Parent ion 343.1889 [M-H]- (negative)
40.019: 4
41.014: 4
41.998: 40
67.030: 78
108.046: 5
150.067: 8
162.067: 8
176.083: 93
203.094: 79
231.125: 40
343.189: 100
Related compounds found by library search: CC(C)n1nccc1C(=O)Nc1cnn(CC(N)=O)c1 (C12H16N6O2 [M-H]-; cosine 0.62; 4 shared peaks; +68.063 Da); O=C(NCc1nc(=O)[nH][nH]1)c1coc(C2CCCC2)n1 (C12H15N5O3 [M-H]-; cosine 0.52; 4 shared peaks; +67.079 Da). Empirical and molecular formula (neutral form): C17H24N6O2. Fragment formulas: 231.125 C12H15N4O-, 203.094 C10H11N4O-, 176.083 C9H10N3O-, 162.067 C8H8N3O-, 150.067 C7H8N3O-, 108.046 C6H6NO-, 67.030 C3H3N2-, 41.998 CNO-. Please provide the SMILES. CC(C)c1noc(CN2CCN(c3nc(C4CC4)cc(=O)[nH]3)CC2)n1. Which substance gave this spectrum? 6-cyclopropyl-2-(4-{[3-(propan-2-yl)-1,2,4-oxadiazol-5-yl]methyl}piperazin-1-yl)-3,4-dihydropyrimidin-4-one. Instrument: Orbitrap ID-X, MSn scans merged into one pseudo-MS2. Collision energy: NCE 20/40/45/60 merged.
